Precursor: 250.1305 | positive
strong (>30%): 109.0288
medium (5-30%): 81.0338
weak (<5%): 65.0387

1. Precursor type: [M+H]+
2. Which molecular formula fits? C11H15N5O2
3. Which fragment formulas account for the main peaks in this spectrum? 109.0288 C6H5O2+; 81.0338 C5H5O+
4. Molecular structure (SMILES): CCCC(NC(=O)c1occc1C)c1nnn[nH]1
5. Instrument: Bruker timsTOF Pro 2
6. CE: 60 eV
7. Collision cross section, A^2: 155.7
